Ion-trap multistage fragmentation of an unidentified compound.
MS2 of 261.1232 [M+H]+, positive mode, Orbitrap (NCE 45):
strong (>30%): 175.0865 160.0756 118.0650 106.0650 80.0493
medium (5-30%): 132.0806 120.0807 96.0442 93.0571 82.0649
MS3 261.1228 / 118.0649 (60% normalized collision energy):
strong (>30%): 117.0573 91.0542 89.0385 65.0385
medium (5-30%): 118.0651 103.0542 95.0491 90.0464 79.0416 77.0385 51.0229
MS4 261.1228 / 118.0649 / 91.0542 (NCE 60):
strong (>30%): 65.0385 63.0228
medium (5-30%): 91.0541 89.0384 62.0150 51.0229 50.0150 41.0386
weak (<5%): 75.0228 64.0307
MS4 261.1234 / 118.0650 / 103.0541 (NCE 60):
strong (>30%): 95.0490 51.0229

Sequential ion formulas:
C14H17N2O3+, minus C6H9NO3 gives C8H8N+, minus CHN gives C7H7+
C14H17N2O3+, minus C6H9NO3 gives C8H8N+, minus HN gives C8H7+
FORMULA	C14H16N2O3
SMILES	O=C(O)C1CCC(=O)N(C2CC2)C1c1ccncc1
